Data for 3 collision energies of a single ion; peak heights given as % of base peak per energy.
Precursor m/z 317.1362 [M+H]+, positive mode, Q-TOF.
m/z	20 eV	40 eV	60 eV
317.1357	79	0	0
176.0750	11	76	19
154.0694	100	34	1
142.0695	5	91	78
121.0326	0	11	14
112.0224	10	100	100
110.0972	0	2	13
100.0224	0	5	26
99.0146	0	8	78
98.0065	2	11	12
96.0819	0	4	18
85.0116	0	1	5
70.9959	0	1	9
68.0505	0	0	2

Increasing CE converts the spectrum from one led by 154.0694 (C8H12NS+) to one led by 112.0224 (C5H6NS+).
Q: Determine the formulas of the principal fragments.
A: 176.0750 C7H14NO2S+, 154.0694 C8H12NS+, 142.0695 C7H12NS+, 121.0326 C4H9O2S+, 112.0224 C5H6NS+, 110.0972 C7H12N+, 100.0224 C4H6NS+, 99.0146 C4H5NS+
Q: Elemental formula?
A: C14H24N2O2S2
Q: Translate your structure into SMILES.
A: CC(C)Cc1ncc(CN2CCC(C)S(=O)(=O)CC2)s1
